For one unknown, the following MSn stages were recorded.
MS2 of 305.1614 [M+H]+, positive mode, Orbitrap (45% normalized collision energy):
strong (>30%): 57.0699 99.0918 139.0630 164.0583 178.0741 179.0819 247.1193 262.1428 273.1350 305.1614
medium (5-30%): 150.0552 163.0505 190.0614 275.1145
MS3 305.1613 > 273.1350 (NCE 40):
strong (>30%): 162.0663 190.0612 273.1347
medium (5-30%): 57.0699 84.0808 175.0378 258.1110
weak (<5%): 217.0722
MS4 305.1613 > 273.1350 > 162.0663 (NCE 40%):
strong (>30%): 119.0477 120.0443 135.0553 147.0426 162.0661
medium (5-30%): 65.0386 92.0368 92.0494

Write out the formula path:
C15H21N4O3+ -(CH4O)-> C14H17N4O2+
formula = C15H20N4O3
smiles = COc1ccc(OC)c(Nc2nc(=O)c(C(C)(C)C)n[nH]2)c1
